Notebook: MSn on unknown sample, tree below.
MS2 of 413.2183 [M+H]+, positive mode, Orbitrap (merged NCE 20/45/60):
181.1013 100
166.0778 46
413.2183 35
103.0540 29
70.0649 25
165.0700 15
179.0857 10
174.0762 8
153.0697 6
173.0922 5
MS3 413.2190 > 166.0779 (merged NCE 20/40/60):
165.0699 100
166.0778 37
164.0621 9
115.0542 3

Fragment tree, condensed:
C22H29N4O4+ -(C9H19N4O4)-> C13H10+
Formula:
C22H28N4O4
Identify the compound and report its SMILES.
NC(N)=NCCCC(NC(=O)COCC(c1ccccc1)c1ccccc1)C(=O)O
